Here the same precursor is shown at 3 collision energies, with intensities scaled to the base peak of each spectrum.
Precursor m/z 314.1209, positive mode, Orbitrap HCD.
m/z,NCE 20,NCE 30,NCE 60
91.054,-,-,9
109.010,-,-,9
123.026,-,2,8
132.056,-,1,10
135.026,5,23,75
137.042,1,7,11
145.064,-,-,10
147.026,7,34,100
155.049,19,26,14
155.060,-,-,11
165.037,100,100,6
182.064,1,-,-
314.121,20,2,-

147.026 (C9H7S+) becomes the base peak at high energy, while 165.037 (C9H9OS+) holds that role at low energy.
Adduct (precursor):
[M+H-H2O]+
Determine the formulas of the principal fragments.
165.037 C9H9OS+; 147.026 C9H7S+; 137.042 C8H9S+; 135.026 C8H7S+
What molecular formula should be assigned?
C18H21NO3S
Proposed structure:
CCSc1ccccc1C(=O)NCC1(O)CCCc2occc21
